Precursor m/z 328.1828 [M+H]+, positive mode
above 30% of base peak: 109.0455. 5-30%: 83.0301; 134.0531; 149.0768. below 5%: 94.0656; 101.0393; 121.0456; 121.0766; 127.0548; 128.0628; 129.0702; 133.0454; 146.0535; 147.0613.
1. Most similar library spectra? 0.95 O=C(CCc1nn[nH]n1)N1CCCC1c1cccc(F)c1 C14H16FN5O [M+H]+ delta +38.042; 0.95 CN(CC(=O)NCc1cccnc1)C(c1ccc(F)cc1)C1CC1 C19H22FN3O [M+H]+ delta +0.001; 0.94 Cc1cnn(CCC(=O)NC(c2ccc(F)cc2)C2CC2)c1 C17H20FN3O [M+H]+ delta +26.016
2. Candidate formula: C19H22FN3O
3. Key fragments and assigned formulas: 149.0768 C10H10F+; 134.0531 C9H7F+; 109.0455 C7H6F+
4. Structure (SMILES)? CN(C(=O)C1CCCc2[nH]ncc21)C(c1ccc(F)cc1)C1CC1
5. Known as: N-[cyclopropyl(4-fluorophenyl)methyl]-N-methyl-4,5,6,7-tetrahydro-1H-indazole-4-carboxamide
6. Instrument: Bruker timsTOF Pro 2
7. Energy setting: 60 eV
8. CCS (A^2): 178.3
